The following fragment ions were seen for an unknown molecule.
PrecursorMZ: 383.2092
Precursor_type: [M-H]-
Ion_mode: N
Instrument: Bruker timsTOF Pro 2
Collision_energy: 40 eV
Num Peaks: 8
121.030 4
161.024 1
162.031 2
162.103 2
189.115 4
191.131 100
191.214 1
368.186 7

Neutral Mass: 384.2161
Precursor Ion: C21H27N4O3-
Neutral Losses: CH3 (a methyl radical) to 368.186
Formula: C21H28N4O3
Smiles: COc1ccc(OC)c(CCC(=O)N2CCC(c3n[nH]c(C4CC4)n3)CC2)c1
